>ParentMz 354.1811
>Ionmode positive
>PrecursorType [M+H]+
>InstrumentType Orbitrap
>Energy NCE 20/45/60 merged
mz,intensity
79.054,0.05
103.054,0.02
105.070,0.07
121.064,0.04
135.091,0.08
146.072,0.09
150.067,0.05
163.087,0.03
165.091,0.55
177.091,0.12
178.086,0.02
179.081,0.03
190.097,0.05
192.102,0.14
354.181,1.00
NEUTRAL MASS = 353.1739
PRECURSOR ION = C20H24N3O3+
FRAGMENTS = 192.102 C11H14NO2+, 177.091 C11H13O2+, 165.091 C10H13O2+
DIAGNOSTIC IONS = 121.064 = methoxybenzyl
FORMULA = C20H23N3O3
RDBE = 11
GROUPS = amide; methoxy; benzene ring
SMILES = COc1cc2c(cc1OC)CN(C(=O)c1cc3c(nn1)CCCC3)CC2
